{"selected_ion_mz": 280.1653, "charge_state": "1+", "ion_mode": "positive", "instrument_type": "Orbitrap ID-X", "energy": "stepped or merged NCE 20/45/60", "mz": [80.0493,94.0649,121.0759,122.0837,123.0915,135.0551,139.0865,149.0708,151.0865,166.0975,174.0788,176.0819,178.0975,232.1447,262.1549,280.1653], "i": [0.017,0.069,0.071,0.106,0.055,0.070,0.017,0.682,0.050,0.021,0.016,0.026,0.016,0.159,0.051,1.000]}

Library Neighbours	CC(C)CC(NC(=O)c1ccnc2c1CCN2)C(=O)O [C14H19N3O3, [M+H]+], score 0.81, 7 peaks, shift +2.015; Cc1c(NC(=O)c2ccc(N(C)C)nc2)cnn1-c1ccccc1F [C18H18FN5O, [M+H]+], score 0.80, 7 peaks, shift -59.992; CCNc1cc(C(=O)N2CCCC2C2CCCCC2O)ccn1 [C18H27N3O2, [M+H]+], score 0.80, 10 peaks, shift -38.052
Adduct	[M+H]+
Formula	C14H21N3O3
Fragments	232.1447 C13H18N3O+; 149.0708 C8H9N2O+; 122.0837 C7H10N2+
Groups	amide, alcohol, pyridine
Smiles	OC1(CNC(=O)c2ccc(N(C)C)nc2)CCOCC1
